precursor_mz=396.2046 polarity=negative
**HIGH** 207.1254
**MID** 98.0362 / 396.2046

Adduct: [M-H]-
Neutral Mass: 397.2114
Candidate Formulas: C21H27N5O3 (+1.2 ppm), C15H28N9O2P (+3.8 ppm), C26H27N3O (-8.9 ppm); 53 CHNOPSFCl formulas within 10 ppm
Formula: C21H27N5O3
Fragments: 207.1254 C10H15N4O-, 98.0362 C3H4N3O-
Smiles: Cn1c(C2C(C3CC3)CCN2C(=O)NCc2ccc3c(c2)COCC3)n[nH]c1=O
Instrument: Bruker timsTOF Pro 2
Collision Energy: stepped 20/40/60 eV
Ccs: 192.2
